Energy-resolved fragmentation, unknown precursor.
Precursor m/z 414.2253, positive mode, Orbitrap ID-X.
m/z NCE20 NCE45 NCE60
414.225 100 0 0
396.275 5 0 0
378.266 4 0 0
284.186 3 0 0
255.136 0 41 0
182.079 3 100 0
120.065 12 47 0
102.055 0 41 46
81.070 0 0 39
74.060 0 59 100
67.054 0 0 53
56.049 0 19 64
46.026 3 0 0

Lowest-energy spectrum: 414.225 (C22H33NNaO5+) on top. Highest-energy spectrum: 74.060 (C3H8NO+) on top.
Question: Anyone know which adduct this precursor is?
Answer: [M+Na]+
Question: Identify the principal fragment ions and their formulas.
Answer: 255.136 C15H20NaO2+, 182.079 C7H13NNaO3+, 102.055 C4H8NO2+, 81.070 C6H9+, 74.060 C3H8NO+, 67.054 C5H7+, 56.049 C3H6N+
Question: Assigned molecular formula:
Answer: C22H33NO5
Question: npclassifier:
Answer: Terpenoids / Sesquiterpenoids
Question: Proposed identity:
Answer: Purpuride
Question: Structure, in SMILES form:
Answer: C1(C)(C)CCC(OC(=O)C(NC(C)=O)C(C)C)C2(C)C3=C(CCC12)C(=O)OC3
